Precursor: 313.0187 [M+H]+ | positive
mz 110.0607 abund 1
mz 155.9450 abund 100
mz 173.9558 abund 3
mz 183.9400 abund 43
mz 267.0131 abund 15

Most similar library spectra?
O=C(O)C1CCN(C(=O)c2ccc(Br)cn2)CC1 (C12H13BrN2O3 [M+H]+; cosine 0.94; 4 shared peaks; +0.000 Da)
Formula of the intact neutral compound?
C12H13BrN2O3
RDB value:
7
Functional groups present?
carboxylic acid, amide, pyridine, piperidine, aryl bromide
Write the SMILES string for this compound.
N1(C(=O)c2ccc(Br)cn2)CCCCC1C(=O)O
Molecule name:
(2R)-1-(5-bromopyridine-2-carbonyl)piperidine-2-carboxylic acid
Which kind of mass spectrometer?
Bruker timsTOF Pro 2
Collision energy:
40 eV
CCS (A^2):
159.5
